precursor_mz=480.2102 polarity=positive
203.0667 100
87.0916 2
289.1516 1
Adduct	[M+H]+
Neutral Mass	479.2020
Candidate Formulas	C16H32F3N5O6S (+0.8 ppm), C24H34ClF4NS (-1.5 ppm), C27H27F2N3O3 (+1.8 ppm), C13H31ClFN9O7 (+2.1 ppm), C19H32ClF2N7OS (-3.4 ppm); 119 CHNOPSFCl formulas within 5 ppm
Formula	C27H27F2N3O3
Smiles	O=C(O)C(Cc1ccccc1)NC(=O)N1CCN(C(c2ccc(F)cc2)c2ccc(F)cc2)CC1
Instrument	Orbitrap ID-X
Collision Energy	NCE 15%
